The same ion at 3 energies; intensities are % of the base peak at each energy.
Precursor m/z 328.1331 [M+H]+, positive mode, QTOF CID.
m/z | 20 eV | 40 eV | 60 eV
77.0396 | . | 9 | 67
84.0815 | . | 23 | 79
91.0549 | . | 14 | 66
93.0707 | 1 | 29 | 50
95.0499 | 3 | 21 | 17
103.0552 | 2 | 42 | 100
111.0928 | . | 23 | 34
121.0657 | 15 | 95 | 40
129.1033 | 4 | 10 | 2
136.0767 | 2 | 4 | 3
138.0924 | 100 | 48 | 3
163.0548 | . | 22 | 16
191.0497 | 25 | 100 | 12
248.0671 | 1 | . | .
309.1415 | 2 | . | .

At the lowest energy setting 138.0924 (C8H12NO+) is the base peak; at the highest, 103.0552 (C8H7+) is.
List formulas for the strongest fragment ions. 138.0924 C8H12NO+, 129.1033 C6H13N2O+, 121.0657 C8H9O+, 111.0928 C6H11N2+, 103.0552 C8H7+, 95.0499 C6H7O+, 93.0707 C7H9+, 91.0549 C7H7+. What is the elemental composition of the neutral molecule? C14H21N3O4S. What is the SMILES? O=C1NCCCCC1NS(=O)(=O)N1CCCC1c1ccco1.
